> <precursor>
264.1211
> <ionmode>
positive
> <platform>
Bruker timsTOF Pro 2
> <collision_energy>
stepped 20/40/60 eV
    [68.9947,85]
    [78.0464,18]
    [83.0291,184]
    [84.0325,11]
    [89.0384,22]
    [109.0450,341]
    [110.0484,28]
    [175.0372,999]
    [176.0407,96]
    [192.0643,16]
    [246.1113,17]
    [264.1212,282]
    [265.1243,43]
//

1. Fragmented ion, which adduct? [M+H]+
2. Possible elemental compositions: C12H16F3NO2 (+1.9 ppm), C10H13N7O2 (+2.9 ppm), C9H17N3O6 (+7.9 ppm); 16 CHNOPSFCl formulas within 10 ppm
3. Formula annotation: C12H16F3NO2
4. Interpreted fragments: 175.0372 C8H6F3O+, 68.9947 CF3+
5. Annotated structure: CCC(CO)NCc1cccc(OC(F)(F)F)c1
6. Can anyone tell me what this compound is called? (2S)-2-({[3-(trifluoromethoxy)phenyl]methyl}amino)butan-1-ol
